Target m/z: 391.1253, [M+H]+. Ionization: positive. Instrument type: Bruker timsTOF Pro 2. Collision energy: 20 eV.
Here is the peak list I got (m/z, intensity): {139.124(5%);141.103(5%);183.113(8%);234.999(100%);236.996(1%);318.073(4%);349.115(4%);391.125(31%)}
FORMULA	C20H23ClN2O2S
SMILES	CC(=O)N(C)C1CCN(C(=O)c2cc(C)c(-c3cccc(Cl)c3)s2)CC1
